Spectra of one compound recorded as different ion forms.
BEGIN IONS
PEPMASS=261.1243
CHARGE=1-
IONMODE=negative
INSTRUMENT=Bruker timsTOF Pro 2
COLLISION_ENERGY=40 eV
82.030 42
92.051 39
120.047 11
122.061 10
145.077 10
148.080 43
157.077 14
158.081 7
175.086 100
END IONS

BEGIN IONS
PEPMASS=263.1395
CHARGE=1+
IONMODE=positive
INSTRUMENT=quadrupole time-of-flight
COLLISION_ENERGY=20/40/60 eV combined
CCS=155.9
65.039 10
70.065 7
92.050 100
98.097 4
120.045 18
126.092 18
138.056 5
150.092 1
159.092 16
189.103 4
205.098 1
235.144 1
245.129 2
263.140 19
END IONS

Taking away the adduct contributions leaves 262.1316 from 261.1243 as [M-H]-; 262.1322 from 263.1395 as [M+H]+.
Formula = C14H18N2O3
Fragments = from the [M-H]- precursor, 122.061 C7H8NO-; 120.047 C7H6NO-; 92.051 C6H6N-; 82.030 C4H4NO-
Smiles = Cc1cccc(C(=O)N(CC(C)C(=O)O)C2CC2)n1
